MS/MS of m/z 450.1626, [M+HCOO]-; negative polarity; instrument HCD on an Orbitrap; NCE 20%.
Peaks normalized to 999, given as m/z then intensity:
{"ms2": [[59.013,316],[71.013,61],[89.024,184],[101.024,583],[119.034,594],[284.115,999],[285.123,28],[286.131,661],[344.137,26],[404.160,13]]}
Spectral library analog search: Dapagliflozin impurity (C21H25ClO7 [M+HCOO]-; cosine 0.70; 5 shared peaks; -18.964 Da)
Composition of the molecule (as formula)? C18H23N5O6
Origin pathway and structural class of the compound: Alkaloids / Pseudoalkaloids / pteridine alkaloids
Annotated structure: Cc1cc2nc3c(=O)[nH]c(=O)nc-3n(CC(O)C(O)C(O)CO)c2cc1N(C)C
Can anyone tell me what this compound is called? Roseoflavin
From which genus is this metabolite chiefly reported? Streptomyces
